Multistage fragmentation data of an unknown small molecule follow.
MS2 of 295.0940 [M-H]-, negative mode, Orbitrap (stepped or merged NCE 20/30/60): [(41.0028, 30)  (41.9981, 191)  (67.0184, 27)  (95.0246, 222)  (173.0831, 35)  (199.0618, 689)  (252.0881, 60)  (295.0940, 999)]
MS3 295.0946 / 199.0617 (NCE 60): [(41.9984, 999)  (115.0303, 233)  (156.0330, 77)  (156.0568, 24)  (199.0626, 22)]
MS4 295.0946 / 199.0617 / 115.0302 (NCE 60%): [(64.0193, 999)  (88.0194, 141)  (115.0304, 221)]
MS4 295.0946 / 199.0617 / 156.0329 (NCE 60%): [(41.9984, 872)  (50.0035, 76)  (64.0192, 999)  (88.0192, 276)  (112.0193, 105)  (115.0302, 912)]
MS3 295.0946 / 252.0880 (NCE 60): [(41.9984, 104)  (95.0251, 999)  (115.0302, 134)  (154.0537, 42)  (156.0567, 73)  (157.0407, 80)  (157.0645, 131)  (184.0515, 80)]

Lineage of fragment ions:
C14H11N6O2-, minus C4H4N2O gives C10H7N4O-, minus CH3N2 gives C9H4N2O-
C14H11N6O2-, minus CHNO gives C13H10N5O-
{"formula": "C14H12N6O2", "smiles": "Cc1nc(-c2cccc(NC(=O)c3ccc(=O)[nH]n3)c2)n[nH]1", "name": "N-[3-(5-methyl-1H-1,2,4-triazol-3-yl)phenyl]-6-oxo-1,6-dihydropyridazine-3-carboxamide"}
